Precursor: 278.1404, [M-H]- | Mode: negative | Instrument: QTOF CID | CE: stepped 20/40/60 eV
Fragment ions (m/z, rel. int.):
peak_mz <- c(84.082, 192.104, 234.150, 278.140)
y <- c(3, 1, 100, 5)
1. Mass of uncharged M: 279.1471
2. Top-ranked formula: C15H21NO4
3. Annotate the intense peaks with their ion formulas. 234.150 C14H20NO2-; 84.082 C5H10N-
4. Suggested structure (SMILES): CC(C)N(C(=O)c1cc(C(=O)O)co1)C1CC(C)(C)C1
